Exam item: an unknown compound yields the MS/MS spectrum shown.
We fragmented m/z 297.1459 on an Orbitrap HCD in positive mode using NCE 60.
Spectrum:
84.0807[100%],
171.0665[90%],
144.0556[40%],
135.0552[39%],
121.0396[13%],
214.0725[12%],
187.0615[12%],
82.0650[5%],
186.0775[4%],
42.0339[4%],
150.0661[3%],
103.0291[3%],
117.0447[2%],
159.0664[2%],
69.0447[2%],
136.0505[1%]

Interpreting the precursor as [M+H]+ gives M = 297.1459 - 1.0073, i.e. 296.1386 Da.
Within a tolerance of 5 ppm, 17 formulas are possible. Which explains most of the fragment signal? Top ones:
C15H16N6O +0.2 ppm, 100%
C7H18ClFN10 -0.8 ppm, 53%
C11H21FN2O6 +0.9 ppm, 69%
C12H17FN6O2 -3.6 ppm, 65%
C14H20N2O5 +4.7 ppm, 51%
Note: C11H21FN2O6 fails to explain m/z 144.0556, but C15H16N6O accounts for it as C8H6N3+.
The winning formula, C15H16N6O, shows a +0.2 ppm deviation and RDBE 11.
Going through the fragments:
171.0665 C9H7N4+, loss of C6H10N2O
144.0556 C8H6N3+, loss of C7H11N3O
135.0552 C7H7N2O+, loss of C8H10N4
121.0396 C6H5N2O+, loss of C9H12N4
84.0807 C5H10N+, loss of C10H7N5O
Suggested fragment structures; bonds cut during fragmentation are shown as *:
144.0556 *c1ccnc(-n2ccnc2)c1
84.0807 *C1CCCN1C
Everything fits n1oc(C2CCCN2C)nc1-c1ccnc(-n2ccnc2)c1, a C15H16N6O molecule.
